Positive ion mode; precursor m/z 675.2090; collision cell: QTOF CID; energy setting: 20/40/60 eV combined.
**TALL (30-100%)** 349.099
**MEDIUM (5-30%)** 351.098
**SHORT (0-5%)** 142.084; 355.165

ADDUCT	[2M+Na]+
NEUTRAL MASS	326.1100
FORMULA	C15H19FN2O3S
PRECURSOR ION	C30H38F2N4NaO6S2+
SMILES	COCCC(CO)NC(=O)NCc1cc2cc(F)ccc2s1
